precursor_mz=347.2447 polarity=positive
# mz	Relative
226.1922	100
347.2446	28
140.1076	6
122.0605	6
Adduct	[M+H]+
Formula	C19H30N4O2
Precursor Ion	C19H31N4O2+
Fragments	226.1922 C12H24N3O+, 140.1076 C8H14NO+, 122.0605 C7H8NO+
Smiles	C1CN(CCNC(=O)C2CCCC2)CCN1C(=O)c1[nH]c(C)cc1C
Instrument	Bruker timsTOF Pro 2
Collision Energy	20 eV
Ccs	195.3
